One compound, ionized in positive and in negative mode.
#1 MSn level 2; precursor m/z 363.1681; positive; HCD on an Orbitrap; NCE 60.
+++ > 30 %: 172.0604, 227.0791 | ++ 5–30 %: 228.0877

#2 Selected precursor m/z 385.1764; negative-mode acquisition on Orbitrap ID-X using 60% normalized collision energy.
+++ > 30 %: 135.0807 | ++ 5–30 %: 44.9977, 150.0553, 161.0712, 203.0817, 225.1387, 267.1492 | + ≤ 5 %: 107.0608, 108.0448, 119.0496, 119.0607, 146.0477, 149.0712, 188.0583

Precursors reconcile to 340.1789 from 363.1681 as [M+Na]+; 340.1782 from 385.1764 as [M+HCOO]-.
So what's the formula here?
C20H24N2O3
Determine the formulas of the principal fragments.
from the [M+Na]+ precursor, 228.0877 C11H13N2NaO2+; 227.0791 C11H12N2NaO2+; 172.0604 C8H9N2NaO+
Proposed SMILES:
CC(=O)Nc1cccc(NC(=O)C(C)Oc2ccc(C(C)C)cc2)c1
Compound:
N-[3-(acetylamino)phenyl]-2-(4-isopropylphenoxy)propanamide
